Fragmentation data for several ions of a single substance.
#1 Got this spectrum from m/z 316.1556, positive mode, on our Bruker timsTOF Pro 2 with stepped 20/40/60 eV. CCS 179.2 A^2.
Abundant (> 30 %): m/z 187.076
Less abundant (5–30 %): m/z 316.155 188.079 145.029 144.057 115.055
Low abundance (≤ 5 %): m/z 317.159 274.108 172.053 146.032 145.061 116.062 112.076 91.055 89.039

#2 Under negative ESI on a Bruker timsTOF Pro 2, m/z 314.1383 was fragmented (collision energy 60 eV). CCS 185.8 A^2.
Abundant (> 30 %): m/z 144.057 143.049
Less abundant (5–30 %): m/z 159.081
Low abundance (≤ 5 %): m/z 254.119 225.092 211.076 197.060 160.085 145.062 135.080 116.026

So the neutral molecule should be 315.1483 from 316.1556 as [M+H]+; 315.1456 from 314.1383 as [M-H]-.
Question: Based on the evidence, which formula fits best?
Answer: C18H21NO4
Question: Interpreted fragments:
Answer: from the [M-H]- precursor, 159.081 C11H11O-, 144.057 C10H8O-, 143.049 C10H7O-
Question: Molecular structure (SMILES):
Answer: CC(C)c1ccc2occ(C(=O)N3CCC(C(=O)O)CC3)c2c1
